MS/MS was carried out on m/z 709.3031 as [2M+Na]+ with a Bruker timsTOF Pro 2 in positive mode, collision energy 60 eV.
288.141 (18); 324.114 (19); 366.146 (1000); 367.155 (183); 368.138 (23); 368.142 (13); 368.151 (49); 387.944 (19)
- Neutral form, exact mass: 343.1566
- Formula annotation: C15H25N3O4S
- Which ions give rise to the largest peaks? 366.146 C15H25N3NaO4S+
- What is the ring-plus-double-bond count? 5
